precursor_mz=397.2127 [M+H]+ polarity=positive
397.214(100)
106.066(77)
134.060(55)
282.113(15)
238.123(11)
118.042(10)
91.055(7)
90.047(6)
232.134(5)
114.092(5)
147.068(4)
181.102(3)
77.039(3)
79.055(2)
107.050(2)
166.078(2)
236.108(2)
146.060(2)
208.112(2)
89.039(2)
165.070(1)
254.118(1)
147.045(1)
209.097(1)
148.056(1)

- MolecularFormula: C23H28N2O4
- Determine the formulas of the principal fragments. 282.113 C17H16NO3+; 238.123 C16H16NO+; 232.134 C14H18NO2+; 134.060 C8H8NO+; 118.042 C8H6O+; 106.066 C7H8N+; 91.055 C7H7+; 90.047 C7H6+
- Lost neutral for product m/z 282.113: C6H13NO
- Structural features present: carboxylic acid; amide; tertiary amine; benzene ring; morpholine
- Connectivity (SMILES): CC1CN(Cc2ccc(C(=O)NC(Cc3ccccc3)C(=O)O)cc2)CC(C)O1
- Instrument: Bruker timsTOF Pro 2
- Energy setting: 20/40/60 eV combined
- Collision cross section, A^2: 209.3
